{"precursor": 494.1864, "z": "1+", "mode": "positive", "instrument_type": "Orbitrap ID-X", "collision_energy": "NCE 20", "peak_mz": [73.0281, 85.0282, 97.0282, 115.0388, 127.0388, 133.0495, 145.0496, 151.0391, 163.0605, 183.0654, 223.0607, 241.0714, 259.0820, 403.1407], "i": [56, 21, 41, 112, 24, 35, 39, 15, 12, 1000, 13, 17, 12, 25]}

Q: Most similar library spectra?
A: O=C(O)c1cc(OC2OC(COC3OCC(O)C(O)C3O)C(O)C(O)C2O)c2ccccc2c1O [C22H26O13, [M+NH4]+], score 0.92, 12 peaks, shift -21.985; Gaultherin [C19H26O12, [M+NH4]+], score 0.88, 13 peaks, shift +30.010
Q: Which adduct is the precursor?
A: [M+NH4]+
Q: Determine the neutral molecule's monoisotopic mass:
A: 476.1530
Q: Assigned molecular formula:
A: C20H28O13
Q: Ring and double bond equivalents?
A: 7
Q: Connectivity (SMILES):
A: COC(=O)c1ccc(OC)cc1OC1OC(COC2OCC(O)C(O)C2O)C(O)C(O)C1O
Q: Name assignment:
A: Primeverin
